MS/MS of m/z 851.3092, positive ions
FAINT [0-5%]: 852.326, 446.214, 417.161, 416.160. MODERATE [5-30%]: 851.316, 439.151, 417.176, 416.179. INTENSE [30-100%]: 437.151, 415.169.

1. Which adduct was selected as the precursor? [2M+Na]+
2. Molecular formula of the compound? C22H26N2O4S
3. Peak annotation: 437.151 C22H26N2NaO4S+
4. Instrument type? Bruker timsTOF Pro 2
5. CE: 20 eV
6. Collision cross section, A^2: 287.1
